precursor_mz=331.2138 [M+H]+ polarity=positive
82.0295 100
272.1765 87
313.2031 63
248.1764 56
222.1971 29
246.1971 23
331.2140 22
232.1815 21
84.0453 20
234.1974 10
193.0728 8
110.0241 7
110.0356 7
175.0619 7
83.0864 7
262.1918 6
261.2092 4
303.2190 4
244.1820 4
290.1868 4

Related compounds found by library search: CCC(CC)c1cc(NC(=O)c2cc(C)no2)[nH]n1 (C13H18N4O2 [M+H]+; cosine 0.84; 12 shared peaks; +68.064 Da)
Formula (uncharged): C18H26N4O2
Substructure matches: amide; pyrazole
Annotated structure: c1(C)cc(C(=O)Nc2cc(C3CCC(C(C)(C)C)CC3)n[nH]2)on1
Which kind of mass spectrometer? Bruker timsTOF Pro 2
CE: 40 eV
CCS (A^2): 193.9
